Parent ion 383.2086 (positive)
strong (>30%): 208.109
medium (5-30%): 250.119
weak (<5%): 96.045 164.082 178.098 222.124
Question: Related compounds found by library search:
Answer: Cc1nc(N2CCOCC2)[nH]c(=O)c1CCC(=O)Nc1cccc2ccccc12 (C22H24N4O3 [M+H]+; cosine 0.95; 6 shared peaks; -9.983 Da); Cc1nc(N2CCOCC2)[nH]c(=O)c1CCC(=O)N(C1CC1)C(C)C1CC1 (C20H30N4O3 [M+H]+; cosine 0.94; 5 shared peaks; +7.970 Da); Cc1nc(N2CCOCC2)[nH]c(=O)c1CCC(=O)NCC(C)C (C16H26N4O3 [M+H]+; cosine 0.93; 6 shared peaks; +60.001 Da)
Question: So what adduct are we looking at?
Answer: [M+H]+
Question: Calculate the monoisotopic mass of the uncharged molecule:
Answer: 382.2005
Question: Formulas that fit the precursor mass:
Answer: C21H26N4O3 (+2.2 ppm), C11H27FN10O2S (-2.6 ppm), C13H30N6O5S (+3.9 ppm), C18H36ClO4P (-6.9 ppm), C14H31N4O6P (+8.4 ppm); 62 CHNOPSFCl formulas within 10 ppm
Question: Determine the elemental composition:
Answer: C21H26N4O3
Question: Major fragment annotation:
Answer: 250.119 C12H16N3O3+, 222.124 C11H16N3O2+, 208.109 C10H14N3O2+
Question: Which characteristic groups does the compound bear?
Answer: amide, benzene ring, morpholine, pyrimidine
Question: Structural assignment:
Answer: C1CN(c2nc(C)c(CCC(=O)N3c4ccccc4CC3C)c(=O)[nH]2)CCO1
Question: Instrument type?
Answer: Bruker timsTOF Pro 2
Question: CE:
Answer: 40 eV
Question: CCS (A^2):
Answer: 201.6
